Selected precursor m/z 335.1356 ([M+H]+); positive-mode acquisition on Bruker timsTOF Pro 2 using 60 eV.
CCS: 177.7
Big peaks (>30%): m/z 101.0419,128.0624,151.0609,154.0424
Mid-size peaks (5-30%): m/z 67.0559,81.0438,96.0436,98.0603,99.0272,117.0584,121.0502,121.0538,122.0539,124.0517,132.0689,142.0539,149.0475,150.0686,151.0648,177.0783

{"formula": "C13H20F2N4O2S", "groups": "urea, thioether, pyrazole", "smiles": "Cn1cc(NC(=O)NCCOC2CCSCC2)c(C(F)F)n1"}
